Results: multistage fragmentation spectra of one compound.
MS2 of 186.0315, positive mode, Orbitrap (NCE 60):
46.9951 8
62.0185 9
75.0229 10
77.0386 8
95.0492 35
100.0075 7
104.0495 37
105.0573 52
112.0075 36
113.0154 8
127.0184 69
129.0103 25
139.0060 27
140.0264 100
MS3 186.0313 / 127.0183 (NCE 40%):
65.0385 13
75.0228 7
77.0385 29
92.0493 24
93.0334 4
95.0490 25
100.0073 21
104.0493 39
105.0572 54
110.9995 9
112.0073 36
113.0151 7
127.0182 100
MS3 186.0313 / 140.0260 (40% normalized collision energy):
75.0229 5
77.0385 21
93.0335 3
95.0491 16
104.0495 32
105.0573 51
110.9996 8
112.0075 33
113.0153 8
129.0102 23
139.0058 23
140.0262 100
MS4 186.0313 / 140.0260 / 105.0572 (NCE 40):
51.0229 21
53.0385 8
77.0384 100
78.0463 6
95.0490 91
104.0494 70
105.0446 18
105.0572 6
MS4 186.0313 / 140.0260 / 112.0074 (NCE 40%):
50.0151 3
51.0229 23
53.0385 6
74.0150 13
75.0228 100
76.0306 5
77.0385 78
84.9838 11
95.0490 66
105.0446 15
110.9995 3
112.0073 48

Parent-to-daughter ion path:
C8H9ClNO2+, minus C2H3O2 gives C6H6ClN+
C8H9ClNO2+, minus CH2O2 gives C7H7ClN+, minus Cl gives C7H7N+
C8H9ClNO2+, minus CH2O2 gives C7H7ClN+, minus CH2N gives C6H5Cl+
{"adduct": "[M+H]+", "formula": "C8H8ClNO2", "smiles": "O=C(O)CNc1ccc(Cl)cc1"}
